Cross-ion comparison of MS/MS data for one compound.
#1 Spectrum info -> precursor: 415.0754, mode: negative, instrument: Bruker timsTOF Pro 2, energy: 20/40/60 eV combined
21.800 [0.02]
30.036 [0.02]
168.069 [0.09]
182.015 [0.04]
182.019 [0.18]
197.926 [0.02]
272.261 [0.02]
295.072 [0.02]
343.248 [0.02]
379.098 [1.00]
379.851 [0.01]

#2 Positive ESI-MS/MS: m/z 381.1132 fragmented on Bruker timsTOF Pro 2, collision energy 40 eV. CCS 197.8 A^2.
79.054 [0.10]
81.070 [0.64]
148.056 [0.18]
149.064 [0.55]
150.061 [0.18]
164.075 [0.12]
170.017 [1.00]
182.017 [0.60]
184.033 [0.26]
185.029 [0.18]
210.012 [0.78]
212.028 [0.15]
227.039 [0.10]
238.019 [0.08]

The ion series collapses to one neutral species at 380.1060 from 415.0754 as [M+Cl]-, 380.1059 from 381.1132 as [M+H]+.
FORMULA: C17H18ClFN4O3
FRAGMENTS: from the [M+H]+ precursor, 238.019 C10H6ClFN3O+, 81.070 C6H9+, 79.054 C6H7+
SMILES: Cc1c(C(=O)NC2CCC(C(=O)O)CC2)nnn1-c1ccc(F)c(Cl)c1
